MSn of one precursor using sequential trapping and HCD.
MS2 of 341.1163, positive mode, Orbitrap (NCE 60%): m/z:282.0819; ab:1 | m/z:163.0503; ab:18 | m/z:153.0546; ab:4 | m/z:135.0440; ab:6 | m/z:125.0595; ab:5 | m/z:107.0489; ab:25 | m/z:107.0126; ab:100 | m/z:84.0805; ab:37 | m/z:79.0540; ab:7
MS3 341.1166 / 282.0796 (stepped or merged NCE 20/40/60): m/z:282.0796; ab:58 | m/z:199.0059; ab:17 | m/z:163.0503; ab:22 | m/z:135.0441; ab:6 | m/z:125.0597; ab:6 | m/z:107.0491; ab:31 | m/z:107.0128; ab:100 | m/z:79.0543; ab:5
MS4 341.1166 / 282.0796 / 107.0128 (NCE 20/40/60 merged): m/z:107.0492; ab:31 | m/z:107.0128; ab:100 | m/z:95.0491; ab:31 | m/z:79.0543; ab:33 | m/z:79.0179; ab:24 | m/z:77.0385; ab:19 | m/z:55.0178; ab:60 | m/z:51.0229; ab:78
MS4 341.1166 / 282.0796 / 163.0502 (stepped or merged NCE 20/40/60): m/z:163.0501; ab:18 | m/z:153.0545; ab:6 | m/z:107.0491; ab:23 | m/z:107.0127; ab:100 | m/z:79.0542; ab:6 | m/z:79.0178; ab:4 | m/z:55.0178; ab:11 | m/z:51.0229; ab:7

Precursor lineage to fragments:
C15H21N2O5S+, minus C2H5NO gives C13H16NO4S+, minus C7H13NO2S gives C6H3O2+
- What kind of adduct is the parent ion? [M+H]+
- Neutral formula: C15H20N2O5S
- Identify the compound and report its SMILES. CNC(=O)C1CCCCN1S(=O)(=O)c1cccc2c1OCCO2
